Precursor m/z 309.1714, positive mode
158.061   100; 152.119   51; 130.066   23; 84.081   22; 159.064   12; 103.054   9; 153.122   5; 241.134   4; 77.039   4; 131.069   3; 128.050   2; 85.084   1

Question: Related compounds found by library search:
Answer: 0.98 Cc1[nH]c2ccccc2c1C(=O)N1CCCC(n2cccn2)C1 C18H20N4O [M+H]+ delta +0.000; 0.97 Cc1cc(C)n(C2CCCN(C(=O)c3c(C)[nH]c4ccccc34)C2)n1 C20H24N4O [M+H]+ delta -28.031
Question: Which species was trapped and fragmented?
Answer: [M+H]+
Question: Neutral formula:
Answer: C18H20N4O
Question: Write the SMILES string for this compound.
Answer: c1ccn(CC2CCCN2C(=O)c2c(C)[nH]c3ccccc23)n1
Question: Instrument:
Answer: Bruker timsTOF Pro 2
Question: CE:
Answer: 20/40/60 eV combined
Question: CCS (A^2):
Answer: 173.8
